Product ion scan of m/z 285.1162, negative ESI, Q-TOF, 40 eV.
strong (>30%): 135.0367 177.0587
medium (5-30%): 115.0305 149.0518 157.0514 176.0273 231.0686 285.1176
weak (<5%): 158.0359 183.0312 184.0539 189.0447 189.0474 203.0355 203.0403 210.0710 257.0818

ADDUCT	[M-H]-
NEUTRAL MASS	286.1230
FORMULA	C15H15FN4O
PRECURSOR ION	C15H14FN4O-
SMILES	O=C(Nc1ccc(-n2cncn2)c(F)c1)C1CC=CCC1
